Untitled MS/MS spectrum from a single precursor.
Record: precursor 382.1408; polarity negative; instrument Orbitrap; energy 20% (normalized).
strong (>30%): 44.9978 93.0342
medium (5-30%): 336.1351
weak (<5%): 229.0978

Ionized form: [M+HCOO]-
What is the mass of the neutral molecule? 337.1426
Precursor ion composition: C20H20N3O5-
Main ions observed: 336.1351 C19H18N3O3-, 93.0342 C6H5O-
Which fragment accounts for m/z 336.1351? C19H18N3O3-
Neutral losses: CH2O2 (formic acid from the adduct) to 336.1351
Predicted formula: C19H19N3O3
What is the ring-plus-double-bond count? 12
Functional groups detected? amide; benzene ring; pyridine
Assigned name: 2-(3,5-DIMETHYL-1,2-OXAZOL-4-YL)-N-[(2-PHENOXYPYRIDIN-3-YL)METHYL]ACETAMIDE
Propose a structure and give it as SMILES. Cc1noc(C)c1CC(=O)NCc1cccnc1Oc1ccccc1
